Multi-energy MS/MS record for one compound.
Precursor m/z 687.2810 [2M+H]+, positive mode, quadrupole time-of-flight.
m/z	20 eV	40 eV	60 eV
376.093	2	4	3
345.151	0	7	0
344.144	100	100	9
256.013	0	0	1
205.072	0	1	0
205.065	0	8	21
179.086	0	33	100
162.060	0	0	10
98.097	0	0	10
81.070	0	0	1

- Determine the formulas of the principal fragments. 344.144 C15H23FN3O3S+
- Give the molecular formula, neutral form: C15H22FN3O3S
- Proposed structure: NS(=O)(=O)CC1CCN(C(=O)NCCc2ccccc2F)CC1
